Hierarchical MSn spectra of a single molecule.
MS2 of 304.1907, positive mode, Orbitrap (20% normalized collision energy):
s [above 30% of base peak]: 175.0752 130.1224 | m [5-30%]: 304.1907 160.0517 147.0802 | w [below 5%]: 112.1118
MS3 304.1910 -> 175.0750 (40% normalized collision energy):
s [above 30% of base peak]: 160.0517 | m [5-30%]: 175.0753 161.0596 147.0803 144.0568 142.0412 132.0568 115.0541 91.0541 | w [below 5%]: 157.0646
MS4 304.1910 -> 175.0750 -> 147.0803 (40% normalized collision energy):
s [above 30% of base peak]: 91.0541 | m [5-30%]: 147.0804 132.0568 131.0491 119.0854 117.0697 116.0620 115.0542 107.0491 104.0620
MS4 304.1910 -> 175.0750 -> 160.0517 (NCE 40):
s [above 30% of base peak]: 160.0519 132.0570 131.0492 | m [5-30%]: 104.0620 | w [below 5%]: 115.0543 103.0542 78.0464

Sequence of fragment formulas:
C18H26NO3+ -(C7H15NO)-> C11H11O2+ -(CO)-> C10H11O+
C18H26NO3+ -(C7H15NO)-> C11H11O2+ -(CH3)-> C10H8O2+
Question: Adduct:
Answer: [M+H]+
Question: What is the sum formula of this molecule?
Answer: C18H25NO3
Question: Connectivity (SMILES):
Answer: O1C(C)CCN(C(=O)C2CC2c2ccc(OC)cc2)CC1C
Question: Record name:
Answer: (2RS,7SR)-4-[(1RS&,2RS&)-2-(4-methoxyphenyl)cyclopropanecarbonyl]-2,7-dimethyl-1,4-oxazepane
